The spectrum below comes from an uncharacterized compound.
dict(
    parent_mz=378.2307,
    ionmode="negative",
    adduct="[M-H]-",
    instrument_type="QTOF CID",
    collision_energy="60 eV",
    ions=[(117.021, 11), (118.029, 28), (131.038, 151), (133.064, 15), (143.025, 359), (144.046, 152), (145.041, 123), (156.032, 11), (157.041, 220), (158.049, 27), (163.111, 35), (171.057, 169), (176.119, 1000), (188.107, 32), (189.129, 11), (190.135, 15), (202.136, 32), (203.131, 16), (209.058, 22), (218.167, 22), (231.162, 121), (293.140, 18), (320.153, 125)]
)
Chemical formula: C22H29N5O. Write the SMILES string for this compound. COc1ccc(CN2CCCC(c3n[nH]c(C4CCCCC4)n3)C2)cc1C#N.
